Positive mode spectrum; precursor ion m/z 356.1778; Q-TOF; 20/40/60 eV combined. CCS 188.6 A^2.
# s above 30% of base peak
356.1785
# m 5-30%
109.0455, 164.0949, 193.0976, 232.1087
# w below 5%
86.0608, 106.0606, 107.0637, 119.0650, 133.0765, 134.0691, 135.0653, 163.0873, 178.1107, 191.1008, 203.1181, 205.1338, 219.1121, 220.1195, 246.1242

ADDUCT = [M+H]+
FORMULA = C20H22FN3O2
SMILES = O=C(c1cncc(N2CCOCC2)c1)N(Cc1ccccc1F)C1CC1
NAME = N-cyclopropyl-N-[(2-fluorophenyl)methyl]-5-(morpholin-4-yl)pyridine-3-carboxamide
